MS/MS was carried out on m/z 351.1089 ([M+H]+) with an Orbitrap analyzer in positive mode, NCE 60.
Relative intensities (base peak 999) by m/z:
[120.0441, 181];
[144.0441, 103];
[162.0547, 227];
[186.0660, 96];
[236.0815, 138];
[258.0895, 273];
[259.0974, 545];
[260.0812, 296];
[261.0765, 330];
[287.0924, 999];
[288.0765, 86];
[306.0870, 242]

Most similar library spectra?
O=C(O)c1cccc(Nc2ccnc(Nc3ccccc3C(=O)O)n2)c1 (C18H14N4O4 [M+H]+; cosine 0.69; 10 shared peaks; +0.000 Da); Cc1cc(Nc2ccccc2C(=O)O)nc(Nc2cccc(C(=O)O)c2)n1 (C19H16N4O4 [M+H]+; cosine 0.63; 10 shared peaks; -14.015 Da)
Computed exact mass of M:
350.1015
Possible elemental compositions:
C18H14N4O4 (+0.3 ppm), C9H24FN4O3PS2 (+1.4 ppm), C15H18ClF3N2O2 (+2.1 ppm), C12H23N4O2PS2 (+4.6 ppm); 52 CHNOPSFCl formulas within 5 ppm
Which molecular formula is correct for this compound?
C18H14N4O4
Label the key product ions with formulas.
288.0765 C17H10N3O2+, 287.0924 C17H11N4O+, 259.0974 C16H11N4+, 186.0660 C10H8N3O+, 120.0441 C7H6NO+
Which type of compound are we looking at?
Benzene and substituted derivatives / Benzoic acids and derivatives
What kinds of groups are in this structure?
carboxylic acid, aniline nitrogen, benzene ring, pyrimidine
Name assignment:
Bisanilinopyrimidine, 3q
Structural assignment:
n1c(Nc2ccccc2C(=O)O)ccnc1Nc1cccc(C(=O)O)c1
